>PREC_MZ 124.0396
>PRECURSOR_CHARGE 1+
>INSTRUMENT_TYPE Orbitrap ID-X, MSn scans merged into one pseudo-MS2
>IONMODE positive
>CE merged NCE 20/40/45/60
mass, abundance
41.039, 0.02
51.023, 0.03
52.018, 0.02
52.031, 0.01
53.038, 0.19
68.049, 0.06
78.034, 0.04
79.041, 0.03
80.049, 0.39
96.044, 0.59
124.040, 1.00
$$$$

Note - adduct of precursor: [M+H]+. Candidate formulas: C6H5NO2 (+2.4 ppm). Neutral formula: C6H5NO2. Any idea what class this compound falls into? Organoheterocyclic compounds > Pyridines and derivatives > Pyridinecarboxylic acids and derivatives. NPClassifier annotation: Alkaloids; Nicotinic acid alkaloids. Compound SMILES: O=C(O)c1cccnc1. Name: nicotinic acid.
